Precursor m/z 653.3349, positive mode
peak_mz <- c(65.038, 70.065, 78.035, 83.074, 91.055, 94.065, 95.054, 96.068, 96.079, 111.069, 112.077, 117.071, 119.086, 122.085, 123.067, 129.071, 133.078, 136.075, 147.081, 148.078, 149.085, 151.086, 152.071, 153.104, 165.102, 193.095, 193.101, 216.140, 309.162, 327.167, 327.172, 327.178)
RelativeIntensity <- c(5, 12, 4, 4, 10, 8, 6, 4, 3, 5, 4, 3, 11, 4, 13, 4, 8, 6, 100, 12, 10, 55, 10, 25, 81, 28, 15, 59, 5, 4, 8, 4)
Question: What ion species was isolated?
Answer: [2M+H]+
Question: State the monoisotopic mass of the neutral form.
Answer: 326.1630
Question: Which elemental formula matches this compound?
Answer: C19H22N2O3
Question: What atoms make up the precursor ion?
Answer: C38H45N4O6+
Question: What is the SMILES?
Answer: Cc1cc(C2CCCN2C(=O)COc2ccc3c(c2)CCC3)no1
Question: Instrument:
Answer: Bruker timsTOF Pro 2
Question: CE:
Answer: 60 eV
Question: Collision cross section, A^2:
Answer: 251.0
